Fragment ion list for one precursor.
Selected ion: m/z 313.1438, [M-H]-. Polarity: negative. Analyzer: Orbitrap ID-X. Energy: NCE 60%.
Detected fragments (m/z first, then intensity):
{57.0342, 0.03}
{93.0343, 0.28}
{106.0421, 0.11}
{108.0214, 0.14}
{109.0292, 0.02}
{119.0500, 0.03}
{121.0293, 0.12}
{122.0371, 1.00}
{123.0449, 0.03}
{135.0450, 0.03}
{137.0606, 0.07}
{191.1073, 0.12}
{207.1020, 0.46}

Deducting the [M-H]- adduct from the precursor gives 313.1438 + 1.0073 = 314.1511 Da.
17 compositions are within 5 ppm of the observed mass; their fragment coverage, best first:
C13H23N4O3P +1.0 ppm, 100%
C19H22O4 -2.3 ppm, 100%
C12H19FN6O3 +2.6 ppm, 100%
C14H23ClN4O2 +0.4 ppm, 81%
C12H22N6O2S -4.5 ppm, 81%
Tied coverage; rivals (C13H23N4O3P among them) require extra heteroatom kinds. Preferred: C19H22O4, -2.3 ppm, RDBE 9.
Subformula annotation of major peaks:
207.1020 C12H15O3-, loss of C7H6O
191.1073 C12H15O2-, loss of C7H6O2
122.0371 C7H6O2-, loss of C12H15O2
121.0293 C7H5O2-, loss of C12H16O2
108.0214 C6H4O2-, loss of C13H17O2
106.0421 C7H6O-, loss of C12H15O3
93.0343 C6H5O-, loss of C13H16O3
Structural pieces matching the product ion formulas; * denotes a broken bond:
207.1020 *CCCC(=O)CCc1ccc(O)c(O)c1
191.1073 *CC(=O)CCCCc1ccc(O)cc1
122.0371 *Cc1ccc(O)c(O)c1
121.0293 *Cc1ccc(O)c(O)c1
Taken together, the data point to O=C(CCCCc1ccc(O)cc1)CCc1ccc(O)c(O)c1 (C19H22O4).
